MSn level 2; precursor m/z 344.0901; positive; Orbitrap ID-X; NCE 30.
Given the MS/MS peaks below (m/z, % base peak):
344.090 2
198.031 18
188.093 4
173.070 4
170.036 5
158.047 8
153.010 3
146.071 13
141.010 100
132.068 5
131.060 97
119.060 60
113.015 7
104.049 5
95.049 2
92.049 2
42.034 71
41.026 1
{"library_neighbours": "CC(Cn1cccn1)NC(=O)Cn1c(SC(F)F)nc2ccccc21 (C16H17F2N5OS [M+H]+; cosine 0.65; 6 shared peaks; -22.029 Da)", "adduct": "[M+H]+", "formula": "C16H14ClN5O2", "precursor_ion": "C16H15ClN5O2+", "fragments": "198.031 C9H9ClNO2+, 141.010 C7H6ClO+, 113.015 C6H6Cl+, 104.049 C7H6N+, 42.034 C2H4N+", "smiles": "O=C(COc1ccc(Cl)cc1)NCc1nnnn1-c1ccccc1"}
